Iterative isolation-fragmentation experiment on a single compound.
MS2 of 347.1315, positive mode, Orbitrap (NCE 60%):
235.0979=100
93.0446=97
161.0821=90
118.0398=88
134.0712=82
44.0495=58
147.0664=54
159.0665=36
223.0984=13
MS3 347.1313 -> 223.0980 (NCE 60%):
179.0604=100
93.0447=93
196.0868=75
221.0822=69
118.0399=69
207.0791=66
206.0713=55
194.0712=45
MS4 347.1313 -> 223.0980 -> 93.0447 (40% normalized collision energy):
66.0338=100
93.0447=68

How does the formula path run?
C17H17F2N4O2+ -(C4H6F2O2)-> C13H11N4+
adduct: [M+H]+
formula: C17H16F2N4O2
name: 2-[3-(difluoromethoxy)phenyl]-4-{7H-pyrrolo[2,3-d]pyrimidin-4-yl}morpholine
smiles: FC(F)Oc1cccc(C2CN(c3ncnc4[nH]ccc34)CCO2)c1
